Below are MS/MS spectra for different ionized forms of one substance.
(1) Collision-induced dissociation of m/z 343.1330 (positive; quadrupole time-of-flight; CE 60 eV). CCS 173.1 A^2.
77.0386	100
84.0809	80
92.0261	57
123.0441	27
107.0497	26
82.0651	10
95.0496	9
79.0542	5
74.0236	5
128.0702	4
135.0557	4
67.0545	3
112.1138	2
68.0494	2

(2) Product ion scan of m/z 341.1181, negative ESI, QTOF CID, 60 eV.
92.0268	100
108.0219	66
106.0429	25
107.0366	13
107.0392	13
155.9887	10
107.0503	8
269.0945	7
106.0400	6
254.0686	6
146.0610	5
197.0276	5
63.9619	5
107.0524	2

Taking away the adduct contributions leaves 342.1257 from 343.1330 as [M+H]+; 342.1254 from 341.1181 as [M-H]-.
FORMULA	C15H22N2O5S
FRAGMENTS	from the [M+H]+ precursor, 123.0441 C7H7O2+; 107.0497 C7H7O+; 92.0261 C6H4O+; 84.0809 C5H10N+; 77.0386 C6H5+
SMILES	C(=O)(OCC)N1CCC(NS(=O)(=O)c2ccc(OC)cc2)CC1
